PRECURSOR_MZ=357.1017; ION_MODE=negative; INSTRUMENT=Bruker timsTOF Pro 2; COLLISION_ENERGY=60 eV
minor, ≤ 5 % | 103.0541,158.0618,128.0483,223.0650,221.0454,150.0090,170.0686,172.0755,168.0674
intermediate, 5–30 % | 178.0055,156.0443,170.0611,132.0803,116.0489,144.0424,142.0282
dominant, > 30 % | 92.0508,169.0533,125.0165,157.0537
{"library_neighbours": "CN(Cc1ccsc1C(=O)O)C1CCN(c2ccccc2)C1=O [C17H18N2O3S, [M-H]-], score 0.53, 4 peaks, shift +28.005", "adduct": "[M-H]-", "formula": "C19H19ClN2O3", "rdbe": "11", "smiles": "CN(Cc1c(Cl)cccc1C(=O)O)C1CCN(c2ccccc2)C1=O"}
